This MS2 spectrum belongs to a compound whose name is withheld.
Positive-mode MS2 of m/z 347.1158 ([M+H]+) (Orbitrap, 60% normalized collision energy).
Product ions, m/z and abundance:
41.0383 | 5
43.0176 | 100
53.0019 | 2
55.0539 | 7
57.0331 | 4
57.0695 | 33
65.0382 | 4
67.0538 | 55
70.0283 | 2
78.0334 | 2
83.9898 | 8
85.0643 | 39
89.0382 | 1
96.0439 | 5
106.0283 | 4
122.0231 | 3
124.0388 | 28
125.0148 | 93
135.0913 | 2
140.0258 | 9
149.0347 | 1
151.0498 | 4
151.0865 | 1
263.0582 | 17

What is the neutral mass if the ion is [M+H]+? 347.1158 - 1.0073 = 346.1085 Da.
Of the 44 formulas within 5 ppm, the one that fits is C18H19ClN2O3 (+0.3 ppm, RDBE 10).
Main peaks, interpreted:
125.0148 C7H6Cl+, loss of C11H14N2O3; chlorobenzyl
85.0643 C5H9O+, loss of C13H11ClN2O2
67.0538 C5H7+, loss of C13H13ClN2O3
57.0695 C4H9+, loss of C14H11ClN2O3; butyl cation
43.0176 C2H3O+, loss of C16H17ClN2O2
Annotation: O=C(NCc1ccc(Cl)cc1)c1ccc(OCC2CCCO2)nc1, C18H19ClN2O3
